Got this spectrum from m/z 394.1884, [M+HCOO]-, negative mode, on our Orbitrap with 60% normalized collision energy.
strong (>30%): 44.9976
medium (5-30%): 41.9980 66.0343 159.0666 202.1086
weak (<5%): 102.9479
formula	C20H23N5O
groups	amide; benzene ring
smiles	CCC(C(=O)NCCNc1ccc(-n2cccc2)nn1)c1ccccc1
